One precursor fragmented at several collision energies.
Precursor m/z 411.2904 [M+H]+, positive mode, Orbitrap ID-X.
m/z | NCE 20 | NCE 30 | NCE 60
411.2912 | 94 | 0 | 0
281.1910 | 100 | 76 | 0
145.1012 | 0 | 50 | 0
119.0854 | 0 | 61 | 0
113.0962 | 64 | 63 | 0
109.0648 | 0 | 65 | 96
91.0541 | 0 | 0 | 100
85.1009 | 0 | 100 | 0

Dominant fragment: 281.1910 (C20H25O+) at low energy, 91.0541 (C7H7+) at high energy.
Give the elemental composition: C27H38O3. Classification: Steroids and steroid derivatives / Steroid esters. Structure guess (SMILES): C#CC1(OC(=O)CCCCCC)CCC2C3CCC4=CC(=O)CCC4C3CCC21C. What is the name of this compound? norethisteroneenanthate.
